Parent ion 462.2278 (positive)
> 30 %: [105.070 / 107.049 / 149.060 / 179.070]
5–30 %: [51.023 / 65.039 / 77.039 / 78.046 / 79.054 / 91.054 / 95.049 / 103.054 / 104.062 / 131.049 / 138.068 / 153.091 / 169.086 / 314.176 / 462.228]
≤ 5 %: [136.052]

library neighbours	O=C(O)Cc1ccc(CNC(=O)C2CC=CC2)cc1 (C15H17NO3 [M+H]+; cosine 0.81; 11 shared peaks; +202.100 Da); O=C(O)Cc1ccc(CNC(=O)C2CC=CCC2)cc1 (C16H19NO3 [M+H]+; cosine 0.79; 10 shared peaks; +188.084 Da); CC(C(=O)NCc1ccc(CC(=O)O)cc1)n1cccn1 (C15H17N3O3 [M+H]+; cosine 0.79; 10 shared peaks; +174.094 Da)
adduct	[M+H]+
candidate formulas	C28H31NO5 (+0.7 ppm), C17H35F3N5O2PS (+0.9 ppm), C19H40ClNO7S (-1.9 ppm), C23H32ClN5O3 (+2.5 ppm), C20H36ClN5O3S (-4.8 ppm); 74 CHNOPSFCl formulas within 5 ppm
formula	C28H31NO5
fragments	179.070 C10H11O3+, 149.060 C9H9O2+, 107.049 C7H7O+
groups	carboxylic acid, amide, methoxy, benzene ring
smiles	COc1cc(C(=O)N(CCCc2ccccc2)Cc2ccc(CC(=O)O)cc2)cc(OC)c1C
instrument	Orbitrap ID-X, MSn scans merged into one pseudo-MS2
collision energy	merged NCE 20/30/40/60
